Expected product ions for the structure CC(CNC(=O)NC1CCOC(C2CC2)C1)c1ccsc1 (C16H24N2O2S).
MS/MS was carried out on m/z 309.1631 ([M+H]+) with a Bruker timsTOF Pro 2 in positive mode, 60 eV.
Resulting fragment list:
mz                  Relative intensity  ion
65.0394             6                   C5H5+
67.0547             2                   C5H7+
74.0609             14                  C3H8NO+
77.0394             96                  C6H5+
79.0550             100                 C6H7+
81.0705             18                  C6H9+
83.0499             6                   C5H7O+
85.0114             4                   C4H5S+
91.0549             91                  C7H7+
95.0858             2                   C7H11+
97.0113             76                  C5H5S+
105.0704            19                  C8H9+
107.0863            2                   C8H11+
125.0414            9                   C7H9S+
CCS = 171.2
